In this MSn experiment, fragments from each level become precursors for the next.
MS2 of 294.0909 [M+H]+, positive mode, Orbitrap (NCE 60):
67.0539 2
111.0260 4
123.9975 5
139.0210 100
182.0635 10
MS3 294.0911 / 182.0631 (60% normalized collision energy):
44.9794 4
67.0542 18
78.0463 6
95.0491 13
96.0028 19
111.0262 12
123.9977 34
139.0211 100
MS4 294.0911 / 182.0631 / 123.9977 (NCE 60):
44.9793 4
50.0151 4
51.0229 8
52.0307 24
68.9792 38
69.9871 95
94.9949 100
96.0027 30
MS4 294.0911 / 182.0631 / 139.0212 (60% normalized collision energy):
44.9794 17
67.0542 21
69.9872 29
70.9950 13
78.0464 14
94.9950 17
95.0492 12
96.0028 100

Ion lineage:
C13H16N3O3S+, minus C4H4N2O2 gives C9H12NOS+, minus C3H8N gives C6H4OS+
C13H16N3O3S+, minus C4H4N2O2 gives C9H12NOS+, minus C2H5N gives C7H7OS+
Formula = C13H15N3O3S
Smiles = CCc1ccc(C(=O)NCCn2cnc(C(=O)O)c2)s1
